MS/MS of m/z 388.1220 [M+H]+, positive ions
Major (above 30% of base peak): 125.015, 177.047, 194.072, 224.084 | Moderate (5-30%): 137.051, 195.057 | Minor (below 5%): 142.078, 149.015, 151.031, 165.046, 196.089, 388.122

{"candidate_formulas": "C20H19ClFN3O2 (-0.7 ppm), C18H15F2N5O3 (+1.1 ppm), C23H18ClN3O (+2.3 ppm), C18H24ClFNO3P (-4.9 ppm); 65 CHNOPSFCl formulas within 5 ppm", "formula": "C20H19ClFN3O2", "fragments": "224.084 C12H15ClNO+; 195.057 C11H12ClO+; 194.072 C9H9FN3O+; 177.047 C11H10Cl+; 165.046 C8H6FN2O+; 151.031 C9H8Cl+; 137.051 C7H6FN2+; 125.015 C7H6Cl+", "smiles": "Fc1ccc(-c2noc(CNC3(Cc4ccc(Cl)cc4)CCOC3)n2)cc1", "instrument": "Orbitrap ID-X", "collision_energy": "NCE 20%"}
